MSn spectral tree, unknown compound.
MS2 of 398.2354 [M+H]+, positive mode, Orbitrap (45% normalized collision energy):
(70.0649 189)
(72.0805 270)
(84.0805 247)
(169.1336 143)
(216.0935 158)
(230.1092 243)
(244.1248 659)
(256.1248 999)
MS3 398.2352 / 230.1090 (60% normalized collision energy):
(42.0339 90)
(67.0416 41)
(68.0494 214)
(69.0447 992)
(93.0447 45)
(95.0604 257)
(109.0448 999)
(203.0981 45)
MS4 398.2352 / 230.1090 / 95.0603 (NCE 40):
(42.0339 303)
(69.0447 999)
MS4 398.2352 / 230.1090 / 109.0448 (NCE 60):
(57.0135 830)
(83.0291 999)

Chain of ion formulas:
C22H29FN5O+, minus C9H16N2O gives C13H13FN3+, minus C8H6FN gives C5H7N2+
C22H29FN5O+, minus C9H16N2O gives C13H13FN3+, minus C6H7N3 gives C7H6F+
From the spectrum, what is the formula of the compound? C22H28FN5O
Give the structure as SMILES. N1(c2ccnc(Cc3ccc(F)cc3)n2)CCCN(CC(=O)N2CCCC2)CC1
